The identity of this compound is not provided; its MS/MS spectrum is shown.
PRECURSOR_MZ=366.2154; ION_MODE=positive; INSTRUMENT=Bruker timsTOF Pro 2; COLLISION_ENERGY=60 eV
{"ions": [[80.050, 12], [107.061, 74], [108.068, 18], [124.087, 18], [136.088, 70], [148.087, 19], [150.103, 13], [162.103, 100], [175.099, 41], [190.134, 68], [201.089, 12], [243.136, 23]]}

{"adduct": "[M+H]+", "formula": "C18H23N9", "smiles": "n1c(NC2CCCN(c3cc(C)nc(C)n3)C2)cc(-n2cccn2)nc1N"}
